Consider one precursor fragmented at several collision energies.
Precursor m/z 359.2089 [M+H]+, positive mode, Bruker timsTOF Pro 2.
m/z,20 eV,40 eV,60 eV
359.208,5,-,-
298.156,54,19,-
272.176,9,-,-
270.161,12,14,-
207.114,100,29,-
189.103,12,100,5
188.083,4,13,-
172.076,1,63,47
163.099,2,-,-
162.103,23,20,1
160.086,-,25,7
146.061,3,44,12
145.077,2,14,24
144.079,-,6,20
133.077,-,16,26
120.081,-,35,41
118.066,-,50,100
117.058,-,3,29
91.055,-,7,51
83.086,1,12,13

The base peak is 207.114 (C11H15N2O2+) when the collision energy is low and 118.066 (C8H8N+) when it is high.
Q: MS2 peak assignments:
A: 298.156 C17H20N3O2+; 270.161 C16H20N3O+; 207.114 C11H15N2O2+; 189.103 C11H13N2O+; 188.083 C10H10N3O+; 172.076 C11H10NO+; 162.103 C9H12N3+; 160.086 C9H10N3+
Q: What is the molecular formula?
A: C19H26N4O3
Q: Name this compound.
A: 3-{[(5-cyclohexyl-1,2,4-oxadiazol-3-yl)methyl]amino}-N-(2-hydroxyethyl)-2-methylbenzamide
Q: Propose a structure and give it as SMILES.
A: c1ccc(C(=O)NCCO)c(C)c1NCc1noc(C2CCCCC2)n1
